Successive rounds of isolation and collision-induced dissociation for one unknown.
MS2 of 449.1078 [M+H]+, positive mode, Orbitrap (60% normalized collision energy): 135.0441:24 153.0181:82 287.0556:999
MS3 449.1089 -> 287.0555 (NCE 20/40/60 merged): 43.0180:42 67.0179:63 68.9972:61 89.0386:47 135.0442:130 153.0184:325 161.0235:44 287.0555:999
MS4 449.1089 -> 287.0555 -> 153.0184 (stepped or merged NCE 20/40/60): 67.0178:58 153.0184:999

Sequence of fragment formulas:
C21H21O11+ -(C6H10O5)-> C15H11O6+
Molecular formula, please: C21H20O11
Which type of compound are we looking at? Flavonoids / Flavonoid glycosides
Q: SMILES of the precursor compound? O=c1cc(-c2ccc(OC3OC(CO)C(O)C(O)C3O)c(O)c2)oc2cc(O)cc(O)c12
Compound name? luteolin-4'-o-glucoside
